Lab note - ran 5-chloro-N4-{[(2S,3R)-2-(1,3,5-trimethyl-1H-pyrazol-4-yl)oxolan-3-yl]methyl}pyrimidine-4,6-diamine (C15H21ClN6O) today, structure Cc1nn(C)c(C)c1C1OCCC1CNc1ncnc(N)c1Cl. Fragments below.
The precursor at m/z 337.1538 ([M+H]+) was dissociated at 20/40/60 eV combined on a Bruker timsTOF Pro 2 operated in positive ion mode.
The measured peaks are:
181.134 / 100.0 [C10H17N2O+], 157.028 / 50.5 [C5H6ClN4+], 193.134 / 47.0 [C11H17N2O+], 151.123 / 15.7 [C9H15N2+], 227.070 / 12.8 [C9H12ClN4O+], 337.154 / 11.2 [C15H22ClN6O+], 135.092 / 10.5 [C8H11N2+], 123.092 / 10.2 [C7H11N2+]
165.139 / 9.6 [C10H17N2+], 147.092 / 8.8 [C9H11N2+], 149.108 / 5.9 [C9H13N2+], 163.124 / 5.6 [C10H15N2+], 150.115 / 5.4 [C9H14N2+], 111.092 / 5.0 [C6H11N2+], 109.077 / 4.5 [C6H9N2+], 83.050 / 4.1 [C5H7O+]
